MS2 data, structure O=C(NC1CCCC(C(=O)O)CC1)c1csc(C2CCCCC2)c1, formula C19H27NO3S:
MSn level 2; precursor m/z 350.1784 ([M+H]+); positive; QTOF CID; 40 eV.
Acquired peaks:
30-100%: 95.086 [C7H11+] / 128.017 [C5H6NOS+] / 193.069 [C11H13OS+]
5-30%: 83.086 [C6H11+] / 85.011 [C4H5S+] / 110.990 [C5H3OS+] / 210.096 [C11H16NOS+]
0-5%: 67.054 [C5H7+] / 93.070 [C7H9+] / 167.089 [C10H15S+] / 195.065
CCS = 193.2
